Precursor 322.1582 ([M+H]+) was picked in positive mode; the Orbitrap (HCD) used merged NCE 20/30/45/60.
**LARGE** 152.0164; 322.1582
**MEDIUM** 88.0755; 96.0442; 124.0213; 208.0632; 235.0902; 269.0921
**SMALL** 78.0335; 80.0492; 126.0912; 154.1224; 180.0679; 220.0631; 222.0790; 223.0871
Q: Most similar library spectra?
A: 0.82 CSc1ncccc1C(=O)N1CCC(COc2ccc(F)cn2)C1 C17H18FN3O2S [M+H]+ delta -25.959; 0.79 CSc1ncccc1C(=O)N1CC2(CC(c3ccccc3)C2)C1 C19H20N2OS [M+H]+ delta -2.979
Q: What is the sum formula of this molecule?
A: C16H23N3O2S
Q: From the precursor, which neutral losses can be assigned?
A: C4H9NO (morpholine) to 235.0902
Q: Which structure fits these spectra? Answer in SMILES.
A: C1COCCN1C1(CNC(=O)c2cccnc2SC)CCC1
Q: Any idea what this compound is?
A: 2-(methylsulfanyl)-N-{[1-(morpholin-4-yl)cyclobutyl]methyl}pyridine-3-carboxamide
